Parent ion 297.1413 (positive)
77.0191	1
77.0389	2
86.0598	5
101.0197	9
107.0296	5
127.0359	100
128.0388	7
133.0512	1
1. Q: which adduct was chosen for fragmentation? [M+H]+
2. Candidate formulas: C15H18F2N2O2 (+1.3 ppm), C10H16N8O3 (-1.7 ppm), C9H20N4O7 (+2.8 ppm), C8H21N6O4P (-7.3 ppm); 25 CHNOPSFCl formulas within 10 ppm
3. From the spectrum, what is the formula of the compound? C15H18F2N2O2
4. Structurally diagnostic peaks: 77.0389 = phenyl
5. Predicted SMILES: CN(CCC(=O)NC1CC1)C(=O)Cc1cccc(F)c1F
6. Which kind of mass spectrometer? Bruker timsTOF Pro 2
7. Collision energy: 60 eV
8. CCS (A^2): 165.1
